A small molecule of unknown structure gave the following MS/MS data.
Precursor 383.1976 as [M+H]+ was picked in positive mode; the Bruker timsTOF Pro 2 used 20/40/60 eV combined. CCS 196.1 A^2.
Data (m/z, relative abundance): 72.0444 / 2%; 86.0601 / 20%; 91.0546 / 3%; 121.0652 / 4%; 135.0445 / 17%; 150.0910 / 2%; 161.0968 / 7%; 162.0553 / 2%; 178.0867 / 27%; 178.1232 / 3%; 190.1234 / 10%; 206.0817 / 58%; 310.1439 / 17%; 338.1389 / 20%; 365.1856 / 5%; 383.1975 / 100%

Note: [M+H]+ assumed; M = 383.1976 - 1.0073 = 382.1903 Da.
A 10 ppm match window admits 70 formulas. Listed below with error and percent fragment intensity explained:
C19H27FN2O5 -0.2 ppm, 78%
C15H26N8O2S +1.0 ppm, 89%
C22H26N2O4 +2.8 ppm, 99%
C17H27ClN6O2 +5.0 ppm, 100%
C16H27N6O3P +5.5 ppm, 100%
Tied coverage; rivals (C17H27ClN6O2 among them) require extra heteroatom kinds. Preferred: C22H26N2O4, +2.8 ppm, RDBE 11.
Peak-by-peak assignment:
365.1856 C22H25N2O3+, loss of water (H2O)
338.1389 C20H20NO4+, loss of dimethylamine or ethylamine (C2H7N)
310.1439 C19H20NO3+, loss of C3H7NO
206.0817 C11H12NO3+, loss of C11H15NO
190.1234 C12H16NO+, loss of C10H11NO3
178.0867 C10H12NO2+, loss of C12H15NO2
161.0968 C11H13O+, loss of C11H14N2O3
135.0445 C8H7O2+, loss of C14H20N2O2
86.0601 C4H8NO+, loss of C18H19NO3
Parts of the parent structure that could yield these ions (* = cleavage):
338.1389 *C(=O)COc1ccccc1C(=O)N1CCC(c2ccccc2OC)C1
310.1439 *COc1ccccc1C(=O)N1CCC(c2ccccc2OC)C1
206.0817 *C(=O)c1ccccc1OCC(=O)N(C)C
178.0867 *c1ccccc1OCC(=O)N(C)C
Candidate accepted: COc1ccccc1C1CCN(C(=O)c2ccccc2OCC(=O)N(C)C)C1, C22H26N2O4.
